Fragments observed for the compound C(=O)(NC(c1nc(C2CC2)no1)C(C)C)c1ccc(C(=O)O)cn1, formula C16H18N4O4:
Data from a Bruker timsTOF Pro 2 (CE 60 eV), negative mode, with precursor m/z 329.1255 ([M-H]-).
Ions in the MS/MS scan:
78.0357,0.04 [C5H4N-]
109.0409,1.00 [C5H5N2O-]
121.0410,0.20 [C6H5N2O-]
124.0656,0.04 [C6H8N2O-]
132.0328,0.14 [C7H4N2O-]
159.0571,0.03 [C9H7N2O-]
160.0602,0.02
187.0519,0.03 [C10H7N2O2-]
208.0874,0.03
Ion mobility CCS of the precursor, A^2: 203.9
